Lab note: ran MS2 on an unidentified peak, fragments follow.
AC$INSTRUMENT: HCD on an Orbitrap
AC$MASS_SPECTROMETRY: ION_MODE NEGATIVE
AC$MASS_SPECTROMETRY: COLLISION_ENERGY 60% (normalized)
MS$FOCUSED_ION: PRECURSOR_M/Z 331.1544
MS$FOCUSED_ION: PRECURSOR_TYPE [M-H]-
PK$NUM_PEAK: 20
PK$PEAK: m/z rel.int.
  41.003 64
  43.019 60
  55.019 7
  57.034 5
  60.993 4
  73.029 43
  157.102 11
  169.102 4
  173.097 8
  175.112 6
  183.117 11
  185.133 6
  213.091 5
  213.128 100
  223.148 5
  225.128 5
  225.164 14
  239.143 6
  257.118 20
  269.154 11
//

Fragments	213.128 C15H17O-, 43.019 C2H3O-, 41.003 C2HO-
Formula	C19H24O5
Np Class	Terpenoids / Diterpenoids
Smiles	C=C1CC23CC1CCC2C12CCC(O)C(C)(C(=O)O1)C2C3C(=O)O
Name	Gibberellin A4
Reported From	Pisum sativum, Pinus sylvestris and others
